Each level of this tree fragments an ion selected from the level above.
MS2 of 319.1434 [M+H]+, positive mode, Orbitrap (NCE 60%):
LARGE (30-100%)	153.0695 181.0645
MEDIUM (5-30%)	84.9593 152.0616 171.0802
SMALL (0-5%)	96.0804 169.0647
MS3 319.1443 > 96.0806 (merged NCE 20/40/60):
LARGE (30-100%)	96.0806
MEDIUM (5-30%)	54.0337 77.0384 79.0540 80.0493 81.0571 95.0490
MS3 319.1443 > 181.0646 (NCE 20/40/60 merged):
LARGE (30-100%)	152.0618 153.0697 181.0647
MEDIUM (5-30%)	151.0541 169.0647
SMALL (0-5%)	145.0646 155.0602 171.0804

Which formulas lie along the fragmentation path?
C20H19N2O2+ -(C14H9NO2)-> C6H10N+
C20H19N2O2+ -(C7H10N2O)-> C13H9O+
1. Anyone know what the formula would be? C20H18N2O2
2. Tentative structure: O=C(Nc1onc2c1CCCC2)c1ccc(-c2ccccc2)cc1
